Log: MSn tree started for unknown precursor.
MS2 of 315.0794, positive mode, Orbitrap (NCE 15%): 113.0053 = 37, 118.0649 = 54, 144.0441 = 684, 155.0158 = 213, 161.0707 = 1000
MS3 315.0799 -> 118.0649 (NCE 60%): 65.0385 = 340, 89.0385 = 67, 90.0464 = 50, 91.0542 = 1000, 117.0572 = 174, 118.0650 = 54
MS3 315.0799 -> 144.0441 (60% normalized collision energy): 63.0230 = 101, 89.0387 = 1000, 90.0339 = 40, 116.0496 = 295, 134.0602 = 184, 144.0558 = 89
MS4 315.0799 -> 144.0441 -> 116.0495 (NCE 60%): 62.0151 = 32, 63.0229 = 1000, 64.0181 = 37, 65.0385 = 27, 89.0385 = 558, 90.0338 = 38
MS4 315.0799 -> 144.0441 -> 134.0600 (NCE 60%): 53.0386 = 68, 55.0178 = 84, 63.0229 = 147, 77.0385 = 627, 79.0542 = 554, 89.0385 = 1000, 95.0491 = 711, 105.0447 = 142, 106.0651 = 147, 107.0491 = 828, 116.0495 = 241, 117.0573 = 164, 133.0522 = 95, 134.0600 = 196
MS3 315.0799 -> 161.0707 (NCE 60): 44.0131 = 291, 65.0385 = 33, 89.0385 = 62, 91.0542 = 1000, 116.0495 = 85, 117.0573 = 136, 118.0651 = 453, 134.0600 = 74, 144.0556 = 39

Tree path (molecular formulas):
C16H15N2O3S+ -(C8H7NO3S)-> C8H8N+
C16H15N2O3S+ -(C7H9NO2S)-> C9H6NO+ -(CO)-> C8H6N+
C16H15N2O3S+ -(C7H6O2S)-> C9H9N2O+
adduct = [M+H]+
formula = C16H14N2O3S
name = 3-[(1H-indol-6-yl)formamido]-3-(thiophen-2-yl)propanoic acid
smiles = c1c(C(=O)NC(CC(=O)O)c2cccs2)ccc2cc[nH]c12
